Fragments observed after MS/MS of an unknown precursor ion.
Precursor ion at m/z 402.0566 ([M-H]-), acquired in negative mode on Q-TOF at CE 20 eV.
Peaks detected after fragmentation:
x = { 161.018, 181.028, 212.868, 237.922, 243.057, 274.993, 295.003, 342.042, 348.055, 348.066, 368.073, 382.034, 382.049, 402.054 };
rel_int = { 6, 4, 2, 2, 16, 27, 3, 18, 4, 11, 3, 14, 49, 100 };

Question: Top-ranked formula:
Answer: C16H16F3N3O2S2
Question: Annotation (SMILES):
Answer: O=C(CNC(=O)c1c(-n2cccc2)sc2c1CCSC2)NCC(F)(F)F
